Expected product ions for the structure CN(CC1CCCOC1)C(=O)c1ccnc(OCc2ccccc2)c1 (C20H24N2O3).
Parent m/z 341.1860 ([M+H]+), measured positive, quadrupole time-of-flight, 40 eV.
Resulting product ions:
(91.0548, 100)
(184.0760, 8)
(212.0711, 5)
